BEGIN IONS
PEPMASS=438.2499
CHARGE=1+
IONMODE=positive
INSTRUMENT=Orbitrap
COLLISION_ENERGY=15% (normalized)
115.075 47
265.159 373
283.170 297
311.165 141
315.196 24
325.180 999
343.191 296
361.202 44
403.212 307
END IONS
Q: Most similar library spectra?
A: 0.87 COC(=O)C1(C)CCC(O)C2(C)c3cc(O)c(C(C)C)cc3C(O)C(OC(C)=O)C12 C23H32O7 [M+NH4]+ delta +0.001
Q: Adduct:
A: [M+NH4]+
Q: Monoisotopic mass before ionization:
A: 420.2148
Q: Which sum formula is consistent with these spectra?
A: C23H32O7
Q: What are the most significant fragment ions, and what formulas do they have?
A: 403.212 C23H31O6+; 343.191 C21H27O4+; 325.180 C21H25O3+; 283.170 C19H23O2+; 265.159 C19H21O+
Q: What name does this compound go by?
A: Methyl 6-(acetyloxy)-1,7,11-trihydroxyabieta-8(14),9(11),12-trien-18-oate
Q: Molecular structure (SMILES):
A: C12(C)c3c(O)cc(C(C)C)cc3C(O)C(OC(C)=O)C1C(C)(C(=O)OC)CCC2O
